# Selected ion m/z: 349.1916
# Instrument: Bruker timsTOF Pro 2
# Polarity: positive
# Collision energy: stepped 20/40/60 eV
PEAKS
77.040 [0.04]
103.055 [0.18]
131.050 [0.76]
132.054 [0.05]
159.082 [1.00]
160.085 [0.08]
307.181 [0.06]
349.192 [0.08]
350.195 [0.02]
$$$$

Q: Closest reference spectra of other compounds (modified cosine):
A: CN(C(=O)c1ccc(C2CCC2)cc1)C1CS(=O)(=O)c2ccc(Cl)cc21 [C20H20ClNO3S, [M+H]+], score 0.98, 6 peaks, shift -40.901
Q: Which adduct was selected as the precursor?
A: [M+H]+
Q: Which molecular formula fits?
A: C22H24N2O2
Q: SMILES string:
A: c1cc(C2CCC2)ccc1C(=O)N1CCCN(C(C)=O)c2ccccc21
